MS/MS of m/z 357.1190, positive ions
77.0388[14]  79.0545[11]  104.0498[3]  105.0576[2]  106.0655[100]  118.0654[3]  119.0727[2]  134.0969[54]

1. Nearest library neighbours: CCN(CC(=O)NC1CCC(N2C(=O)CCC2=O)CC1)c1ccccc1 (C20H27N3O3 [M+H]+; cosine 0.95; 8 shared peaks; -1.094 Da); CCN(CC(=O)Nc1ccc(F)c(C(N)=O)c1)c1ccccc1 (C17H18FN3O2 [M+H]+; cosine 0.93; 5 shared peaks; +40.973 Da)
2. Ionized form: [M+H]+
3. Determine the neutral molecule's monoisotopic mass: 356.1107
4. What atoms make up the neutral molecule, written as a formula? C18H17FN4OS
5. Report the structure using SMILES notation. CCN(Cc1nnc(C(=O)Nc2ccc(F)cc2)s1)c1ccccc1
6. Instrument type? Bruker timsTOF Pro 2
7. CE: 60 eV
8. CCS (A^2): 190.6
